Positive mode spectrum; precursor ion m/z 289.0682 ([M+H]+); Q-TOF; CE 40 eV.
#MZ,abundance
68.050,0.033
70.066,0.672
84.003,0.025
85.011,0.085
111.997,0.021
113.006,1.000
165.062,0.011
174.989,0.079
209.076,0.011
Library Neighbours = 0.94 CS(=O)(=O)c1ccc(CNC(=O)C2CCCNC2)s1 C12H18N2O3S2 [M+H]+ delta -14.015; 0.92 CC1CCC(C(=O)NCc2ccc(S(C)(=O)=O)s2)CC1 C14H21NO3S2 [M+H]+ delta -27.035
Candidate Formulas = C11H16N2O3S2 (+2.4 ppm), C8H12ClF3N4O2 (+2.9 ppm), C14H7F3N4 (-4.7 ppm), C6H17ClN6OS2 (+5.4 ppm), C12H17O4PS (+8.4 ppm); 52 CHNOPSFCl formulas within 10 ppm
Formula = C11H16N2O3S2
Diagnostic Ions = 70.066 = pyrrolinium (proline/pyrrolidine immonium)
Smiles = CS(=O)(=O)c1ccc(CNC(=O)C2CCCN2)s1
